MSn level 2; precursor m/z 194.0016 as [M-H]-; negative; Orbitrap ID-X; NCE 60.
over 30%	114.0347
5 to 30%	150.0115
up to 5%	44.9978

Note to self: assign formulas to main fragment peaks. 150.0115 C8H5ClN-; 114.0347 C8H4N-
Losses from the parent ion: CO2 (carbon dioxide) to 150.0115
Molecular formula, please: C9H6ClNO2
Class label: Organoheterocyclic compounds / Indoles and derivatives
Structure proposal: O=C(O)c1cc2cc(Cl)ccc2[nH]1
Which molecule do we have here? 5-Chloroindole-2-carboxylic acid
